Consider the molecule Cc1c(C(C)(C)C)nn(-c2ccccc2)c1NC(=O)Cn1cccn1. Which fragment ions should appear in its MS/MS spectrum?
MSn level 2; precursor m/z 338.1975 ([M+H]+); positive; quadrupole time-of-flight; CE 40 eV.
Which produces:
mass/charge | 186.103 | 242.166 | 282.135 | 174.103 | 81.045 | 196.088 | 256.144 | 159.092 | 200.082 | 338.198 | 230.166 | 106.066 | 237.126
RelativeIntensity | 100 | 76 | 29 | 23 | 22 | 15 | 14 | 9 | 9 | 8 | 6 | 5 | 4
ion | C11H12N3+ | C15H20N3+ | C15H16N5O+ | C10H12N3+ | C4H5N2+ | C12H10N3+ | C15H18N3O+ | C10H11N2+ | C11H10N3O+ | C19H24N5O+ | C14H20N3+ | - | -
